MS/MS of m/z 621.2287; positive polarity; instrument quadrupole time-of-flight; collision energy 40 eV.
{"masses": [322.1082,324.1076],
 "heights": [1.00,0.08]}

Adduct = [2M+Na]+
Formula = C14H21NO4S
Fragments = 322.1082 C14H21NNaO4S+
Smiles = COc1ccc(OC)c(S(=O)(=O)N2CCCCC2C)c1
Name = 1-(2,5-dimethoxybenzenesulfonyl)-2-methylpiperidine
